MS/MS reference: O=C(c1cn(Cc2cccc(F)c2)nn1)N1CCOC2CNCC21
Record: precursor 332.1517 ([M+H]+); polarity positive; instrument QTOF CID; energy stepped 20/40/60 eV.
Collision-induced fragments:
Major, 30-100%	332.1521 [C16H19FN5O2+],109.0455 [C7H6F+]
Moderate, 5-30%	179.0773,178.0667,176.0514,151.0825,129.1027 [C6H13N2O+],83.0296
Minor, 0-5%	304.1455,276.1511,195.1006,167.1058,166.0741,148.0565,138.0788,127.0871 [C6H11N2O+],121.0456,108.0682,107.0610,98.0607 [C5H8NO+]
CCS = 184.9
